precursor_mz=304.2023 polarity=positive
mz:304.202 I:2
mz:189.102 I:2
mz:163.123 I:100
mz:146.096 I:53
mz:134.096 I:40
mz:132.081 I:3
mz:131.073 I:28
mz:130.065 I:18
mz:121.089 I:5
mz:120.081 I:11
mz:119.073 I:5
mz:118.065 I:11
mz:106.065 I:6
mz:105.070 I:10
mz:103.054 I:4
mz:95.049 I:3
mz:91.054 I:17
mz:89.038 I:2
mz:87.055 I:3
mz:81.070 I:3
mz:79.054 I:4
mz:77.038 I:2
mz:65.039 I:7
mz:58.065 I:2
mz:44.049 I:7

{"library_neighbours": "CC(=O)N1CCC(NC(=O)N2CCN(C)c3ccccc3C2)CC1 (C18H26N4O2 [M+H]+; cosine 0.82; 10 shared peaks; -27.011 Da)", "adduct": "[M+H]+", "candidate_formulas": "C10H25N9S (-1.1 ppm), C17H25N3O2 (+1.1 ppm), C14H26FN3O3 (-2.6 ppm); 6 CHNOPSFCl formulas within 5 ppm", "formula": "C17H25N3O2", "smiles": "C1(NC(=O)N2CCN(C)c3ccccc3C2)CCC(O)CC1", "name": "1-methyl-N-[(1r,4r)-4-hydroxycyclohexyl]-2,3,4,5-tetrahydro-1H-1,4-benzodiazepine-4-carboxamide", "instrument": "Orbitrap ID-X, MSn scans merged into one pseudo-MS2", "collision_energy": "merged NCE 15/20/40/60"}
